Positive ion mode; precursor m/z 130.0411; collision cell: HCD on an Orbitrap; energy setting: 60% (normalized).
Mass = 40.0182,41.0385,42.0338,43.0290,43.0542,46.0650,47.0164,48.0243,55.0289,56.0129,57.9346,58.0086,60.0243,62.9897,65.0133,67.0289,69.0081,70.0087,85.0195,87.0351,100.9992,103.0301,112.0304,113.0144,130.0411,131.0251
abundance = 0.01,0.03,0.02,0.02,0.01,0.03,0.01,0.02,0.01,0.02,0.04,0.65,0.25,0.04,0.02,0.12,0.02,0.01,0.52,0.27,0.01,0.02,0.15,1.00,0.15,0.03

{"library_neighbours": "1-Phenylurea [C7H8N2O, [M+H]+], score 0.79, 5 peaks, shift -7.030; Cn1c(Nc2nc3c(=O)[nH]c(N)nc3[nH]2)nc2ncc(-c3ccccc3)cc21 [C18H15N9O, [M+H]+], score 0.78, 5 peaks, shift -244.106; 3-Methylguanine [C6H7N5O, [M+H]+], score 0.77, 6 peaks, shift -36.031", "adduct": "[M+H]+", "candidate_formulas": "C4H4FN3O (-0.1 ppm)", "formula": "C4H4FN3O", "class": "Organoheterocyclic compounds > Diazines > Pyrimidines and pyrimidine derivatives", "name": "5-Fluorocytosine", "smiles": "Nc1[nH]c(=O)ncc1F"}
